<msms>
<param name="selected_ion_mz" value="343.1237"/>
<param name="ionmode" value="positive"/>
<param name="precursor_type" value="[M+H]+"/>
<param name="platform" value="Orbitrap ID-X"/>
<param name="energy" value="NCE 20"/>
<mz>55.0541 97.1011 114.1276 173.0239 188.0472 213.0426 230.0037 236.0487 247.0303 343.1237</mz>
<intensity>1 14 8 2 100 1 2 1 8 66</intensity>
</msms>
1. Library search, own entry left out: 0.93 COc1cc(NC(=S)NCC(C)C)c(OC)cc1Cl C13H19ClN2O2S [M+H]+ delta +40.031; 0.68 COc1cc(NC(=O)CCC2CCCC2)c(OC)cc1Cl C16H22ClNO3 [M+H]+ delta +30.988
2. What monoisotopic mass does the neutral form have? 342.1169
3. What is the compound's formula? C16H23ClN2O2S
4. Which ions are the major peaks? 247.0303 C9H12ClN2O2S+; 188.0472 C8H11ClNO2+; 114.1276 C7H16N+; 97.1011 C7H13+
5. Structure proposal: COc1cc(NC(=S)NC2CCCCCC2)c(OC)cc1Cl
